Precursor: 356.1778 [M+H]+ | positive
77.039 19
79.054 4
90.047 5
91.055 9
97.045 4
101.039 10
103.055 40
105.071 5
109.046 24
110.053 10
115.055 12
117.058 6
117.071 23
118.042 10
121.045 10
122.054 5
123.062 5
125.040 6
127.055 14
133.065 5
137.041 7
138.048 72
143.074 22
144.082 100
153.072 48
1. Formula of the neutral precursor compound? C20H22FN3O2
2. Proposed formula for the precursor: C20H23FN3O2+
3. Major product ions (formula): 153.072 C9H10FO+, 127.055 C7H8FO+, 121.045 C8H6F+, 109.046 C7H6F+, 77.039 C6H5+
4. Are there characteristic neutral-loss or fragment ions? 109.046 = fluorobenzyl; 91.055 = benzyl/tropylium; 77.039 = phenyl
5. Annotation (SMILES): COc1ccc(C(C)NC(=O)NCCc2c[nH]c3ccccc23)cc1F
6. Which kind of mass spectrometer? Bruker timsTOF Pro 2
7. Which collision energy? 60 eV
8. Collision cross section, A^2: 179.8
